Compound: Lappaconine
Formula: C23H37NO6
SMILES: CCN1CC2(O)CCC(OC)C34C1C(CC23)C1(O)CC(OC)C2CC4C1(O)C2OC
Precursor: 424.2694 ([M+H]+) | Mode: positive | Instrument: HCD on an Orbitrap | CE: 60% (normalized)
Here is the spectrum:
```text
58.0648 100 C3H8N+
84.0804 50 C5H10N+
91.0539 19
105.0694 36
108.0801 20
112.0757 20 C6H10NO+
119.0851 26 C9H11+
126.0907 29
129.0695 62 C10H9+
131.0852 32 C10H11+
174.1275 32 C12H16N+
181.1008 22
192.1377 24 C12H18NO+
342.2058 19 C21H28NO3+
374.2322 26 C22H32NO4+
392.2431 38 C22H34NO5+
424.2692 38 C23H38NO6+
```
